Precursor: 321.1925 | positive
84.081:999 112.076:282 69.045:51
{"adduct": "[M+H]+", "candidate_formulas": "C16H24N4O3 (+1.2 ppm), C14H26F2N4S (+1.9 ppm), C10H25N8O2P (+4.4 ppm); 19 CHNOPSFCl formulas within 10 ppm", "formula": "C16H24N4O3", "precursor_ion": "C16H25N4O3+", "fragments": "112.076 C6H10NO+, 84.081 C5H10N+, 69.045 C3H5N2+", "groups": "amide; lactam; alcohol; imidazole", "smiles": "O=C(CN1CCCCC1=O)NC1CC(Cn2ccnc2)CC1O", "instrument": "Bruker timsTOF Pro 2", "collision_energy": "60 eV", "ccs": "174.6"}
